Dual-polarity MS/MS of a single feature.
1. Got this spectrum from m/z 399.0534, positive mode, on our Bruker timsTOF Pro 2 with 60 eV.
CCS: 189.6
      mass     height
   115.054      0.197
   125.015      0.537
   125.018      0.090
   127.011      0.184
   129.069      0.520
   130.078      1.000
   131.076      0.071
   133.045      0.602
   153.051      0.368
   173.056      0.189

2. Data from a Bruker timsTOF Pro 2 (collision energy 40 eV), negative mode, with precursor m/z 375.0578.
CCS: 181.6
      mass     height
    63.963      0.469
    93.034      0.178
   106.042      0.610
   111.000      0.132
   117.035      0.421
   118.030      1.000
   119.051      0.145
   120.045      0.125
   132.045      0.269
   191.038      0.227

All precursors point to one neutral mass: 376.0642 from 399.0534 as [M+Na]+, 376.0651 from 375.0578 as [M-H]-.
Formula	C18H17ClN2O3S
Fragments	from the [M-H]- precursor, 132.045 C8H6NO-, 118.030 C7H4NO-, 117.035 C8H5O-, 111.000 C6H4Cl-, 63.963 O2S-
Smiles	n1oc2ccccc2c1CS(=O)(=O)NC(c1ccc(Cl)cc1)C1CC1
